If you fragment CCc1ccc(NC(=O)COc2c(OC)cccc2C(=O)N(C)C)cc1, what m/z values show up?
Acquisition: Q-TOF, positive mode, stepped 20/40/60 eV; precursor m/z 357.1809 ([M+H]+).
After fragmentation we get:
106.0662 <0.134> <C7H8N+>; 119.0739 <0.137> <C8H9N+>; 134.0973 <1.000> <C9H12N+>; 151.0398 <0.696> <C8H7O3+>; 208.0974 <0.294> <C11H14NO3+>; 284.1292 <0.610> <C17H18NO3+>; 312.1236 <0.669> <C18H18NO4+>; 357.1814 <0.389> <C20H25N2O4+>
Ion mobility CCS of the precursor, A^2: 189.1
